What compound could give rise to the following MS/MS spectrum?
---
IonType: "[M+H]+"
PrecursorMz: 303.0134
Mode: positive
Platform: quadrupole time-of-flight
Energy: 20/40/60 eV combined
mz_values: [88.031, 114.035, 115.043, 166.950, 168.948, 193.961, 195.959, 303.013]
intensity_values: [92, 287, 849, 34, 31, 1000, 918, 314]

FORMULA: C14H11BrN2O
SMILES: Cc1ccn(Cc2ccc(C#N)cc2Br)c(=O)c1
